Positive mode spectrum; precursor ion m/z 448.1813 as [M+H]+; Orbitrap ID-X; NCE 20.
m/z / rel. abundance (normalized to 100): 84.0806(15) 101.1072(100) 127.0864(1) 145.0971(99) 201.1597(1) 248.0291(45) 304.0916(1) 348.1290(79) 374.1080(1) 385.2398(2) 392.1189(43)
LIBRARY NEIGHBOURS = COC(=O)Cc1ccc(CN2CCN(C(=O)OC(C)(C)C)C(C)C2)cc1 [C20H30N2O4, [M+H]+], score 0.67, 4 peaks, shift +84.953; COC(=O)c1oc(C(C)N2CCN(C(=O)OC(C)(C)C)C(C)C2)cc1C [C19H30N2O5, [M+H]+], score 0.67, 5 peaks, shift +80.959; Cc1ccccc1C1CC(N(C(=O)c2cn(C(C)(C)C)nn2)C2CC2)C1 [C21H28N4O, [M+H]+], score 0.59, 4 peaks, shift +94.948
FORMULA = C21H26FN5O3S
FRAGMENTS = 392.1189 C17H19FN5O3S+, 348.1290 C16H19FN5OS+, 248.0291 C11H7FN3OS+, 145.0971 C6H13N2O2+, 101.1072 C5H13N2+, 84.0806 C5H10N+
DIAGNOSTIC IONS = 84.0806 = tetrahydropyridinium (piperidine type)
SMILES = CC(C)(C)OC(=O)NC1CCN(C(c2cccc(F)c2)c2sc3ncnn3c2O)CC1
